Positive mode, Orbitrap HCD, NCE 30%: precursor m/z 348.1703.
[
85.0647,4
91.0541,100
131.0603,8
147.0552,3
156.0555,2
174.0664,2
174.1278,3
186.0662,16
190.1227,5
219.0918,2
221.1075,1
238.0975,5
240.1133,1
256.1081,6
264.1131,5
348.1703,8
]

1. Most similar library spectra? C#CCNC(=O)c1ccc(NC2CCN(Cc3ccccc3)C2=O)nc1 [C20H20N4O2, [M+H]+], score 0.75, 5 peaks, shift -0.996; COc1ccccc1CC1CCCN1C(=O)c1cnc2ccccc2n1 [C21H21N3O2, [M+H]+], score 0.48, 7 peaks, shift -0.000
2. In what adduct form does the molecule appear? [M+H]+
3. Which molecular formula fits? C21H21N3O2
4. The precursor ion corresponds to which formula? C21H22N3O2+
5. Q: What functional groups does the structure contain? amide, benzene ring, pyridine
6. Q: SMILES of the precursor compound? O=C(c1nccc2cccnc12)N(Cc1ccccc1)CC1CCCO1
7. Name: N-benzyl-N-[(oxolan-2-yl)methyl]-1,7-naphthyridine-8-carboxamide
